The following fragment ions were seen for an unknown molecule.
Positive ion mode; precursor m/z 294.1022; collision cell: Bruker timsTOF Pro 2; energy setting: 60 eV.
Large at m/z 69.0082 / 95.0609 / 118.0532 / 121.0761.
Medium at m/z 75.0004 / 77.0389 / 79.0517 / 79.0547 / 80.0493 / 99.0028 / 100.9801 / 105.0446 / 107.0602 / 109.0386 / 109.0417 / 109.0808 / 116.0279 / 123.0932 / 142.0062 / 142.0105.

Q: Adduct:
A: [M+H]+
Q: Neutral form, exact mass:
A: 293.0946
Q: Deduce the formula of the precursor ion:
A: C12H16N5O2S+
Q: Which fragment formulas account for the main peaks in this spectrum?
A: 142.0062 C4H4N3OS+, 121.0761 C7H9N2+, 118.0532 C7H6N2+, 116.0279 C3H6N3S+, 109.0386 C5H5N2O+, 107.0602 C6H7N2+, 95.0609 C5H7N2+, 80.0493 C5H6N+
Q: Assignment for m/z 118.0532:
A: C7H6N2+
Q: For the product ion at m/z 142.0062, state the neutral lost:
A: C8H12N2O
Q: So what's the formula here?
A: C12H15N5O2S
Q: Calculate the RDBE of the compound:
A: 8
Q: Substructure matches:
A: amide, pyrazole
Q: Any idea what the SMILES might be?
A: Cc1nnc(NC(=O)C2CCOC2c2cnn(C)c2)s1
